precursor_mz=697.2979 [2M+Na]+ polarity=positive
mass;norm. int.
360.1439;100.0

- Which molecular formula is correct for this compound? C18H19N5O2
- Instrument: Bruker timsTOF Pro 2
- Which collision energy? 60 eV
- CCS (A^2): 247.1
